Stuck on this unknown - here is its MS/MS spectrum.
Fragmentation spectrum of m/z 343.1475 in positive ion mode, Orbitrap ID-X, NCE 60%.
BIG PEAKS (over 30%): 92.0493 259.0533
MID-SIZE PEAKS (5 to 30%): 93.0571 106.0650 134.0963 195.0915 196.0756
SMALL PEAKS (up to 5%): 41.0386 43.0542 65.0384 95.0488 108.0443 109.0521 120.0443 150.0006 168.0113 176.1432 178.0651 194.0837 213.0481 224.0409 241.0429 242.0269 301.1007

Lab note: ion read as [M+H]+, so M = 343.1475 - 1.0073 = 342.1402 Da.
Even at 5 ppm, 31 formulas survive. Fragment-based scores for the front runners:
C19H22N2O2S +0.1 ppm, 99%
C10H24FN6O2PS -0.3 ppm, 96%
C11H18N8O5 +0.6 ppm, 76%
C17H16F2N6 -0.7 ppm, 84%
C9H20F2N8O2S +1.2 ppm, 93%
Formula C19H22N2O2S matches the most product ion signal (+0.1 ppm, 10 rings plus double bonds).
Consistent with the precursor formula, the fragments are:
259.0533 C13H11N2O2S+, loss of C6H12
213.0481 C12H9N2S+, loss of C7H14O2
168.0113 C7H6NO2S+, loss of C12H17N
134.0963 C9H12N+, loss of C10H11NO2S
Which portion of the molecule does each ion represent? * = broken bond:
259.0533 *c1cccc(*)c1NC1=NS(=O)(=O)c2ccccc21
168.0113 *C1=NS(=O)(=O)c2ccccc21
ID: CC(C)c1cccc(C(C)C)c1NC1=NS(=O)(=O)c2ccccc21  FORMULA: C19H22N2O2S
